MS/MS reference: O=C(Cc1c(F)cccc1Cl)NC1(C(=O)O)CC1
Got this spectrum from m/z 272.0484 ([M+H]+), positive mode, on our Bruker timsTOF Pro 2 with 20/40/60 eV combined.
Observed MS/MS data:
102.055 | 0.09 C4H8NO2+
107.030 | 0.09 C7H4F+
108.037 | 0.06 C7H5F+
116.991 | 0.04
143.006 | 1.00 C7H5ClF+
226.044 | 0.34 C11H10ClFNO+
254.038 | 0.08 C12H10ClFNO2+
